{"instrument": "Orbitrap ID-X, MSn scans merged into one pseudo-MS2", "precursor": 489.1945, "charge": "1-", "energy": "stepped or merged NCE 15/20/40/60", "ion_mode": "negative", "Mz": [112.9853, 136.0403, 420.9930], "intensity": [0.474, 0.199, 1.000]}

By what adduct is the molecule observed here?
[M+Cl]-
Possible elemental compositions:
C18H36Cl2F4N4 (-0.5 ppm), C23H31N6O2P (+1.1 ppm), C29H30N2O3 (-1.2 ppm); 72 CHNOPSFCl formulas within 5 ppm
Molecular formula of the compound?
C29H30N2O3
Molecular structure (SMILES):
Cc1ccc(C(NC(=O)Cc2ccc(OCc3c(C)noc3C)cc2)c2ccccc2)c(C)c1
